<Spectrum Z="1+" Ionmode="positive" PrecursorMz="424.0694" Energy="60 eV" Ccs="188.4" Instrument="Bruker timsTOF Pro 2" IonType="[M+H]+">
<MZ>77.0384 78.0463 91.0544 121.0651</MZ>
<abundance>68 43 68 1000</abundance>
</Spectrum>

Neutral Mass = 423.0616
Precursor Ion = C18H23BrN3O2S+
Fragments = 121.0651 C8H9O+; 91.0544 C7H7+; 78.0463 C6H6+; 77.0384 C6H5+
Diagnostic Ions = 121.0651 = methoxybenzyl, 91.0544 = benzyl/tropylium, 77.0384 = phenyl
Formula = C18H22BrN3O2S
Rdbe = 9
Groups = amide, methoxy, tertiary amine, benzene ring, thiazole, aryl bromide
Smiles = C(c1ccc(OC)cc1)N1CCCN(C(=O)c2nc(C)sc2Br)CC1
